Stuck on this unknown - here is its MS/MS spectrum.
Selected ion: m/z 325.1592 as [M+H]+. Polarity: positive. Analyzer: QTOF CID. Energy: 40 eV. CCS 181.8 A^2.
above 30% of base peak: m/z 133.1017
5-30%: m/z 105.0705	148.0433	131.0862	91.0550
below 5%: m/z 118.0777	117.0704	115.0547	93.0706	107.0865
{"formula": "C16H24N2O3S", "smiles": "Cc1cc(C)cc(C(C)NC(=O)CN2CCS(=O)(=O)CC2)c1", "name": "N-[1-(3,5-dimethylphenyl)ethyl]-2-(1,1-dioxo-1lambda6-thiomorpholin-4-yl)acetamide"}
